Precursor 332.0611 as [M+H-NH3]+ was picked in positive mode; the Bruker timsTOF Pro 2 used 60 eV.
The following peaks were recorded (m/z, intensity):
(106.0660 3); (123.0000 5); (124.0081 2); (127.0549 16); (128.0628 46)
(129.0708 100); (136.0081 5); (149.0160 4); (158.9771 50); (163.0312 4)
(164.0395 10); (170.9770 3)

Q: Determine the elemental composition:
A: C18H18Cl2N2O
Q: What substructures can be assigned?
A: amide; primary amine; benzene ring; aryl chloride
Q: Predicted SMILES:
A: NCc1ccc(NC(=O)C2(c3c(Cl)cccc3Cl)CCC2)cc1
Q: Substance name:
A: N-[4-(aminomethyl)phenyl]-1-(2,6-dichlorophenyl)cyclobutane-1-carboxamide
